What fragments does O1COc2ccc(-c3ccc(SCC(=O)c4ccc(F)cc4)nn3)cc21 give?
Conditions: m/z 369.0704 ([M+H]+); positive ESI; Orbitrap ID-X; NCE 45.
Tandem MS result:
tall, >30%: 123.0240,232.0304 | medium, 5-30%: 109.0447,369.0706,245.0383,201.0661,246.0461 | short, <5%: 199.0504,335.0830,137.0397,203.0163,146.0363
